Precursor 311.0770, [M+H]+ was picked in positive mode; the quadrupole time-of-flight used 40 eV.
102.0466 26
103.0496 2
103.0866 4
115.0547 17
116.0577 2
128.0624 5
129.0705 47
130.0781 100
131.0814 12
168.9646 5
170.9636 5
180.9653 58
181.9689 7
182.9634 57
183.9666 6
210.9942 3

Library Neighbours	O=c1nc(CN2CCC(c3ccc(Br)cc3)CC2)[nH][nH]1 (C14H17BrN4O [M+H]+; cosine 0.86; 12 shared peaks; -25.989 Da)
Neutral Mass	310.0681
Formula	C14H19BrN2O
Fragments	180.9653 C8H6Br+, 168.9646 C7H6Br+, 130.0781 C10H10+, 129.0705 C10H9+, 115.0547 C9H7+
Groups	amide; tertiary amine; benzene ring; aryl bromide
Smiles	CNC(=O)CN(C)CC1(c2ccc(Br)cc2)CC1
